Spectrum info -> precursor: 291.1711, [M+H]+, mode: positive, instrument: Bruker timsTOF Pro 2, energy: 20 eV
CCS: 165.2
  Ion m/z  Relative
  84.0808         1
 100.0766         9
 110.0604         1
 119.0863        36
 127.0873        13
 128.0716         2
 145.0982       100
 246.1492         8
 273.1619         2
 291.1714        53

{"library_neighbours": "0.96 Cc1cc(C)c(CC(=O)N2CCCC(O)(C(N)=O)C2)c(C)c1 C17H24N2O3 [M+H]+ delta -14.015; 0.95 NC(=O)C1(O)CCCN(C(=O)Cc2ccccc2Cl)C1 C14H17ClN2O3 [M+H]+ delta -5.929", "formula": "C16H22N2O3", "neutral_losses": "CH3NO (formamide (or NH3 + CO)) to 246.1492", "rdbe": "7", "name": "1-[2-(2,6-dimethylphenyl)acetyl]-3-hydroxypiperidine-3-carboxamide", "smiles": "Cc1cccc(C)c1CC(=O)N1CCCC(O)(C(N)=O)C1"}
